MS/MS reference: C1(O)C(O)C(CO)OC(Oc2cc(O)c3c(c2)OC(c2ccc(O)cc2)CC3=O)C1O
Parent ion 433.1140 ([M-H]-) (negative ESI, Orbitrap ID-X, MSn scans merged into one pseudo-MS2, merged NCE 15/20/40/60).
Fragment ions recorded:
- over 30%: 271.0601 [C15H11O5-], 119.0501 [C8H7O-], 151.0036 [C7H3O4-]
- 5 to 30%: 65.0031 [C4HO-], 107.0137 [C6H3O2-], 63.0238 [C5H3-], 83.0137 [C4H3O2-], 93.0344 [C6H5O-]
